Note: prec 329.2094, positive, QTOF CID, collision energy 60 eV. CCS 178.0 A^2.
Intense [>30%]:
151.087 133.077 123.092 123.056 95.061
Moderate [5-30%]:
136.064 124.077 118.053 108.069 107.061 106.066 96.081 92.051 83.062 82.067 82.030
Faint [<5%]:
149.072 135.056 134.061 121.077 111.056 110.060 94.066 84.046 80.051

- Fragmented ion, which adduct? [M+H]+
- If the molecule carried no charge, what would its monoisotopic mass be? 328.2012
- Which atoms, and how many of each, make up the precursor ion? C17H25N6O+
- Peak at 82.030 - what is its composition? C4H4NO+
- What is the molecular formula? C17H24N6O
- In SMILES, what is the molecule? CC(C)c1nn(C)cc1C(=O)N1CCCC(c2ccnc(N)n2)C1
